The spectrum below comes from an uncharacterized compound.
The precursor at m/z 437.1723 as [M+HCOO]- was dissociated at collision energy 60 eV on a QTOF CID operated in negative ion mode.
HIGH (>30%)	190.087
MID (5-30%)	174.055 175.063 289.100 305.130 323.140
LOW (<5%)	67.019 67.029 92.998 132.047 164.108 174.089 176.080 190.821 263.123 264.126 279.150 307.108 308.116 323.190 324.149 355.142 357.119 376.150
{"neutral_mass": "392.1736", "precursor_ion": "C24H25N2O6-", "fragments": "323.140 C19H19N2O3-; 305.130 C19H17N2O2-; 289.100 C18H13N2O2-; 190.087 C11H12NO2-; 174.055 C10H8NO2-", "formula": "C23H24N2O4", "rdbe": "13", "groups": "amide, phenol, benzene ring, furan", "smiles": "Cc1ccc(C(=O)Nc2cc(C(C)(C)C)ccc2O)cc1NC(=O)c1ccco1", "name": "N-{5-[(5-tert-butyl-2-hydroxyphenyl)carbamoyl]-2-methylphenyl}furan-2-carboxamide"}
